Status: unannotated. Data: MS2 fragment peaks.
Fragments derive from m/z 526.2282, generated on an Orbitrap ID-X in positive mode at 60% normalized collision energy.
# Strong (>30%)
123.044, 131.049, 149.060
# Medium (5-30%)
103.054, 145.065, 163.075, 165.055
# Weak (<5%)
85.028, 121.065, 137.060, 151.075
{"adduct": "[M+NH4]+", "formula": "C25H32O11", "smiles": "O=C(CCc1ccc(O)c(O)c1)CC(CCc1ccc(O)c(O)c1)OC1OC(CO)C(O)C(O)C1O", "name": "Hirsutanonol5-O-glucoside", "main_family": "Betulaceae"}
